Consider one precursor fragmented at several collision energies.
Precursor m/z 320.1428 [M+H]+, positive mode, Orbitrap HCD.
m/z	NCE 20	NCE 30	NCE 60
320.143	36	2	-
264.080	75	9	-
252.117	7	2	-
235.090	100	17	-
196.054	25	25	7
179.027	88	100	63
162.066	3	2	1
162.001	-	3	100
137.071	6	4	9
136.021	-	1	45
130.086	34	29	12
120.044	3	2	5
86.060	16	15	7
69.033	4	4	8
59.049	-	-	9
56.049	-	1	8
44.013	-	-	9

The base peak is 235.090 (C12H15N2OS+) when the collision energy is low and 162.001 (C8H4NOS+) when it is high.
{"fragments": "264.080 C12H14N3O2S+; 235.090 C12H15N2OS+; 196.054 C8H10N3OS+; 179.027 C8H7N2OS+; 162.001 C8H4NOS+; 136.021 C7H6NS+; 86.060 C4H8NO+", "formula": "C16H21N3O2S", "name": "N-tert-butyl-4-{[(cyclopropylcarbonyl)carbamothioyl]amino}benzamide", "smiles": "CC(C)(C)NC(=O)c1ccc(NC(=S)NC(=O)C2CC2)cc1"}
